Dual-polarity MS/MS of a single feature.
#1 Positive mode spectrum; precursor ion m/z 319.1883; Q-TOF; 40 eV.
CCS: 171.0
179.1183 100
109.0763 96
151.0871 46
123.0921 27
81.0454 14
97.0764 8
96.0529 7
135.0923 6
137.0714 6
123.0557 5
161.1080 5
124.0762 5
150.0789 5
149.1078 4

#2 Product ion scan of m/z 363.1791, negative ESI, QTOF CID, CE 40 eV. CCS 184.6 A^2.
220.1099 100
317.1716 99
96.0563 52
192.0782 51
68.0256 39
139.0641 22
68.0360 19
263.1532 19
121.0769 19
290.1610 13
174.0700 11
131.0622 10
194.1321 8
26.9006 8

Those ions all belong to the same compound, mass 318.1810 from 319.1883 as [M+H]+, 318.1809 from 363.1791 as [M+HCOO]-.
Question: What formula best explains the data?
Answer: C15H22N6O2
Question: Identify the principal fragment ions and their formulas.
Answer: from the [M+H]+ precursor, 179.1183 C10H15N2O+, 151.0871 C8H11N2O+, 123.0921 C7H11N2+, 109.0763 C6H9N2+, 81.0454 C4H5N2+
Question: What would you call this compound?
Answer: N-[(2R,3S)-2-(1-ethyl-1H-pyrazol-4-yl)oxan-3-yl]-2-(1H-1,2,4-triazol-1-yl)propanamide
Question: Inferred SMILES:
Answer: CCn1cc(C2OCCCC2NC(=O)C(C)n2cncn2)cn1
